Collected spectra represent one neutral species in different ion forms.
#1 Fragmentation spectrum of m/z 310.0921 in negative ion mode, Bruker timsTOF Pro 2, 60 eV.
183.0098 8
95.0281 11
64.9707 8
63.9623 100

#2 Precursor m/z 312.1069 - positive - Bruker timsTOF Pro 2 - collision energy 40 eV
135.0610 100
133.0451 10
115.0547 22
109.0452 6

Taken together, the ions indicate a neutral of 311.0994 from 310.0921 as [M-H]-, 311.0996 from 312.1069 as [M+H]+.
Question: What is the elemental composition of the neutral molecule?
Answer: C15H18FNO3S
Question: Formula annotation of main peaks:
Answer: from the [M+H]+ precursor, 135.0610 C9H8F+; 133.0451 C9H6F+; 115.0547 C9H7+; 109.0452 C7H6F+
Question: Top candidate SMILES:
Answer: O=C(NCC1CCS(=O)(=O)C1)C1(c2ccc(F)cc2)CC1
Question: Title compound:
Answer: N-[(1,1-dioxo-1lambda6-thiolan-3-yl)methyl]-1-(4-fluorophenyl)cyclopropane-1-carboxamide
